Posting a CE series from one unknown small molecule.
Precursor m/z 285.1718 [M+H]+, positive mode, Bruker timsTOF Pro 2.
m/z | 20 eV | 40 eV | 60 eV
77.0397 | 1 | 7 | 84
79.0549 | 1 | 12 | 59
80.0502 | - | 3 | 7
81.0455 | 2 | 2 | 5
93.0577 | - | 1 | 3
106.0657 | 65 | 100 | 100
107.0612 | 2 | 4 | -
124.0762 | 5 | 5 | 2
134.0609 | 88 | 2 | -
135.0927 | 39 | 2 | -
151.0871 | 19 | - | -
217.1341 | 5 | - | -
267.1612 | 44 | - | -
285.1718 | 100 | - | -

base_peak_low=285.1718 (C16H21N4O+); base_peak_high=106.0657 (C7H8N+)
1. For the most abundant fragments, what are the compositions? 267.1612 C16H19N4+; 151.0871 C8H11N2O+; 135.0927 C8H11N2+; 134.0609 C8H8NO+; 106.0657 C7H8N+; 77.0397 C6H5+
2. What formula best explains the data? C16H20N4O
3. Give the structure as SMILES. Cc1cnc(C(=O)N2CCCCC2c2cn[nH]c2)c(C)c1
4. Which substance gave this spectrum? 3,5-dimethyl-2-[2-(1H-pyrazol-4-yl)piperidine-1-carbonyl]pyridine
